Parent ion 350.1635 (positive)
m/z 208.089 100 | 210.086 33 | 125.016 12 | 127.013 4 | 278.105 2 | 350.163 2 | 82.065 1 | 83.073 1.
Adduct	[M+H]+
Formula	C18H24ClN3O2
Fragments	208.089 C12H15ClN+, 125.016 C7H6Cl+
Diagnostic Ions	125.016 = chlorobenzyl
Smiles	CC(C)OCc1noc(CN2CCCCC2c2ccc(Cl)cc2)n1
Instrument	Bruker timsTOF Pro 2
Collision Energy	stepped 20/40/60 eV
Ccs	184.9
